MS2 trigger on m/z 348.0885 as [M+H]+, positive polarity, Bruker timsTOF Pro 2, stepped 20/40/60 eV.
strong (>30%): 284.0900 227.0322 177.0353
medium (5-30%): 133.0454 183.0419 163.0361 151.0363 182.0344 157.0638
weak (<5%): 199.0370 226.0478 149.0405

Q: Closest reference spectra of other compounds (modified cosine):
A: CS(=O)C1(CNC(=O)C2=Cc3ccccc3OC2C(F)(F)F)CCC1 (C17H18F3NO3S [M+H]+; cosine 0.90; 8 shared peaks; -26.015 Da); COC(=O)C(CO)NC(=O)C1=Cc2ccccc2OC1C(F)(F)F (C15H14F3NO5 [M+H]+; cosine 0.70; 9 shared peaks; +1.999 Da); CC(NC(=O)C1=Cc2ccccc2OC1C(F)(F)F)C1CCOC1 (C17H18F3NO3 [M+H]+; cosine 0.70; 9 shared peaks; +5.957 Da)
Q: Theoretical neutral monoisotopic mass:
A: 347.0803
Q: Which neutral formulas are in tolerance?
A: C13H11ClFN9 (+0.7 ppm), C11H18N5O4PS (-1.4 ppm), C15H16F3NO3S (+2.7 ppm), C12H17N3O7S (+7.2 ppm), C10H14F5N5OS (-7.8 ppm); 90 CHNOPSFCl formulas within 10 ppm
Q: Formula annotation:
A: C15H16F3NO3S
Q: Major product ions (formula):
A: 284.0900 C14H13F3NO2+; 183.0419 C10H6F3+; 182.0344 C10H5F3+; 163.0361 C7H6F3O+; 157.0638 C11H9O+
Q: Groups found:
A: amide; benzene ring; trifluoromethyl
Q: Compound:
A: N-(1-methanesulfinylpropan-2-yl)-2-(trifluoromethyl)-2H-chromene-3-carboxamide
Q: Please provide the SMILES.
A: c12ccccc1OC(C(F)(F)F)C(C(=O)NC(C)CS(C)=O)=C2
